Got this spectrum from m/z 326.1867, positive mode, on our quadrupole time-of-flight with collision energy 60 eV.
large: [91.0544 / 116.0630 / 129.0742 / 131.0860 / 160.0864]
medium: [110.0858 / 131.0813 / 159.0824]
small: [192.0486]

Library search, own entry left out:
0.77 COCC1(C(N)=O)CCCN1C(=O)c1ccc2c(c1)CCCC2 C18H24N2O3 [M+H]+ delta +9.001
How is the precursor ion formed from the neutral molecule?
[M+H]+
Composition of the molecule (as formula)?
C19H23N3O2
Report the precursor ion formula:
C19H24N3O2+
Key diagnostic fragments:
91.0544 = benzyl/tropylium
Please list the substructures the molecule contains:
amide, methoxy, benzene ring, pyrrolidine, imidazole
Suggested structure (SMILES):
COC1CC(c2ncc[nH]2)N(C(=O)c2cccc3c2CCCC3)C1
